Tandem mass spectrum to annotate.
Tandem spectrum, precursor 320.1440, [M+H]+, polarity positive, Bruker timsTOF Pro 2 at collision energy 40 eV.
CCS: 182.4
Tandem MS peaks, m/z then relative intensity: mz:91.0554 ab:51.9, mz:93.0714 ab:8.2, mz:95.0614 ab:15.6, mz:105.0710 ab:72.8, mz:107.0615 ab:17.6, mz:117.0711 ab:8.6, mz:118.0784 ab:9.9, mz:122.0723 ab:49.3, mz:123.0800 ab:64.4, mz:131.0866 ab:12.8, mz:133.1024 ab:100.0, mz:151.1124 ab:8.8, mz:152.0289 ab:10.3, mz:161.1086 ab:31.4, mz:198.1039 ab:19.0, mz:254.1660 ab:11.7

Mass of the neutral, [M+H]+ basis: 320.1440 - 1.0073 = 319.1367 Da
The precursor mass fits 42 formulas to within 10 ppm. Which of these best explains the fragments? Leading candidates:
C11H16F3N7O -0.4 ppm, 96%
C13H22FN3O3S +0.4 ppm, 96%
C16H21N3O2S +4.0 ppm, 98%
C11H19F2N7S -7.4 ppm, 97%
Looks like C16H21N3O2S is the answer: fragments fit, +4.0 ppm, RDBE 8.
Taking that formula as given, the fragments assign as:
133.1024 C10H13+, loss of C6H9N3O2S
131.0866 C10H11+, loss of C6H11N3O2S
122.0723 C6H8N3+, loss of C10H14O2S
107.0615 C6H7N2+, loss of C10H15NO2S
95.0614 C5H7N2+, loss of C11H15NO2S
Likely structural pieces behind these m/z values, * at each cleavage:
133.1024 *c1ccc(C(C)(C)C)cc1
131.0866 *c1ccc(C(C)(C)C)cc1
122.0723 *NCc1nccc(C)n1
107.0615 *Cc1nccc(C)n1
Final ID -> Cc1ccnc(CNS(=O)(=O)c2ccc(C(C)(C)C)cc2)n1 | C16H21N3O2S
